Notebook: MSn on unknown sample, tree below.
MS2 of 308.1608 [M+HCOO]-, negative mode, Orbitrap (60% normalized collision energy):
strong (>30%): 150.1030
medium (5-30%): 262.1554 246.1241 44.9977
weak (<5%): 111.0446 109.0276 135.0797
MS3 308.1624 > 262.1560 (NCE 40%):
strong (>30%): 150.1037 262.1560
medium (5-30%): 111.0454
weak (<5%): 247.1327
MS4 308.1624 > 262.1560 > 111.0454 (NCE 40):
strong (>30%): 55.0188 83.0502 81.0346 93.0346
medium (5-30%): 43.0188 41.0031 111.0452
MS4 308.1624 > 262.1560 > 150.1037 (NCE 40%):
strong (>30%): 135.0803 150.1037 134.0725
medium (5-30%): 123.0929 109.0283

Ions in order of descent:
C15H22N3O4- -(CH2O2)-> C14H20N3O2- -(C8H13N3)-> C6H7O2-
C15H22N3O4- -(CH2O2)-> C14H20N3O2- -(C6H8O2)-> C8H12N3-
- Suggest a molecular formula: C14H21N3O2
- What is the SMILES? CC(C)(C)c1ncc(NC(=O)C2CCOCC2)cn1
